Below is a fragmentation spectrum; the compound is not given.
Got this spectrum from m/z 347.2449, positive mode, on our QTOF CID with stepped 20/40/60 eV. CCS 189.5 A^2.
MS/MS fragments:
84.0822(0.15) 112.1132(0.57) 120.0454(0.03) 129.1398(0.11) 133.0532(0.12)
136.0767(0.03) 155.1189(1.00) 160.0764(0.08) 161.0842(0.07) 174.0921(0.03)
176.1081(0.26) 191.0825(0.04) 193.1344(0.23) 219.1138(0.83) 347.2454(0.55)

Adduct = [M+H]+
Formula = C19H30N4O2
Name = 1-(1-ethylpiperidin-3-yl)-3-[1-(2-methoxyphenyl)pyrrolidin-3-yl]urea
Smiles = CCN1CCCC(NC(=O)NC2CCN(c3ccccc3OC)C2)C1
